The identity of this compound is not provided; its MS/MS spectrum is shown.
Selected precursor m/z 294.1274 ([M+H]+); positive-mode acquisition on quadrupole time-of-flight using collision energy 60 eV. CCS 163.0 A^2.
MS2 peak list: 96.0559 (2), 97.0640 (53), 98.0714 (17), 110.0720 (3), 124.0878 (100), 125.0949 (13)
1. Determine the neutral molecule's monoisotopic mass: 293.1198
2. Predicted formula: C14H19N3O2S
3. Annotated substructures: methoxy, benzene ring
4. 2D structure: CCn1c(C)nnc1CS(=O)c1ccc(COC)cc1
